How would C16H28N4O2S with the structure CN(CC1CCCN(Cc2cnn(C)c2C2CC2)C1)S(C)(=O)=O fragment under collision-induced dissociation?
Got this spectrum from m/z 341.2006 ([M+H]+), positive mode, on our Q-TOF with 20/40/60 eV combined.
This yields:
Ion m/z  abundance  ion
135.0921  100  C8H11N2+
94.0655  7  C6H8N+
119.0608  6  C7H7N2+
120.0684  5  C7H8N2+
108.0812  4  C7H10N+
93.0578  3  C6H7N+
341.2009  3  C16H29N4O2S+
95.0639  3
77.0392  2  C6H5+
106.0655  2  C7H8N+
Ion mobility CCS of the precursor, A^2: 178.1
